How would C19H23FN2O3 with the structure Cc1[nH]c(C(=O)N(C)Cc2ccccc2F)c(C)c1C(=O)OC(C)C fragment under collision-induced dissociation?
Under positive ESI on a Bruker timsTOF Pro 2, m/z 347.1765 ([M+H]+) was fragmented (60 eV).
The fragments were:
[109.045, 999] (C7H6F+)
[166.051, 224] (C8H8NO3+)
[83.030, 114]
[120.045, 76] (C7H6NO+)
[148.040, 47]
[94.066, 28] (C6H8N+)
[92.050, 28]
[122.061, 27] (C7H8NO+)
